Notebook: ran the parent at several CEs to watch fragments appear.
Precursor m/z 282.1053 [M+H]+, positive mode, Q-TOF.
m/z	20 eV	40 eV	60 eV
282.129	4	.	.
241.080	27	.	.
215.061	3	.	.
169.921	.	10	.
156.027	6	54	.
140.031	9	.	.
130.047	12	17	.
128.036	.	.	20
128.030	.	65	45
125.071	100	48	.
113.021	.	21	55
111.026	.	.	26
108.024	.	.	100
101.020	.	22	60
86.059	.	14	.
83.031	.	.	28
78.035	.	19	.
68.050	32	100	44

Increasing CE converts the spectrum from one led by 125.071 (C6H9N2O+) to one led by 108.024 (C6H3FN+).
1. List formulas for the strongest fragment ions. 241.080 C11H11F2N2O2+; 156.027 C7H4F2NO+; 130.047 C6H6F2N+; 128.030 C6H4F2N+; 125.071 C6H9N2O+; 113.021 C6H3F2+; 108.024 C6H3FN+; 86.059 C4H8NO+
2. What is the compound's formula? C13H13F2N3O2
3. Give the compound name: N-(1-cyanopropan-2-yl)-N'-(3,5-difluorophenyl)-N-methylethanediamide
4. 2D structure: CC(CC#N)N(C)C(=O)C(=O)Nc1cc(F)cc(F)c1
